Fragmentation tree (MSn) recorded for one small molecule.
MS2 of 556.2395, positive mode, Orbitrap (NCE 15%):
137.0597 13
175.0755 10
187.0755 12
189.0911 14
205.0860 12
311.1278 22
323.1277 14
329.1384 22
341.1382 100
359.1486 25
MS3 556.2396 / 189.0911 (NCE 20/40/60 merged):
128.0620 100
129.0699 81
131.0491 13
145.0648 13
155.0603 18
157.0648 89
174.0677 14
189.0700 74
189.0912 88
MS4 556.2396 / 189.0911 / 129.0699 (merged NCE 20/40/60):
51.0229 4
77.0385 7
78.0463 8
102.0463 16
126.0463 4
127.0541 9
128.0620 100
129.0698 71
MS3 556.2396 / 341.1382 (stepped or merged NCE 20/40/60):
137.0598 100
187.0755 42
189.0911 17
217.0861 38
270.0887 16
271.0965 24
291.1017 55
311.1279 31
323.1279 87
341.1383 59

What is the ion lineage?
C26H38NO12+, minus C14H25NO10 gives C12H13O2+, minus C2H4O2 gives C10H9+
C26H38NO12+, minus C6H17NO7 gives C20H21O5+
Which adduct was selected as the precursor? [M+NH4]+. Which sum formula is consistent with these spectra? C26H34O12. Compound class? Lignans, neolignans and related compounds > Lignan glycosides. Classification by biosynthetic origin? Shikimates and Phenylpropanoids > Lignans. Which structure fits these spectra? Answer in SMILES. C1(O)C(O)C(CO)OC(Oc2ccc(C3OCC(C(O)c4ccc(O)c(OC)c4)C3CO)cc2OC)C1O. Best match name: challenge-125. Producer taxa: Saussurea laniceps.
